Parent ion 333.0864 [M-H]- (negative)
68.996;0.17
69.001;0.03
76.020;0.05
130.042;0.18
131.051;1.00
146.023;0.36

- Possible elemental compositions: C17H13F3N2O2 (+2.3 ppm), C16H18ClF3O2 (-3.2 ppm), C20H10N6 (-9.0 ppm), C7H17F3N8S2 (-9.9 ppm); 92 CHNOPSFCl formulas within 10 ppm
- Determine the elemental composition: C17H13F3N2O2
- What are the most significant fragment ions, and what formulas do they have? 146.023 C6H3F3N-, 130.042 C9H6O-, 68.996 CF3-
- Tentative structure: O=C(NCCc1cc2ccccc2o1)c1ccc(C(F)(F)F)nc1
- Instrument: Bruker timsTOF Pro 2
- Collision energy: 60 eV
- CCS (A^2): 178.8
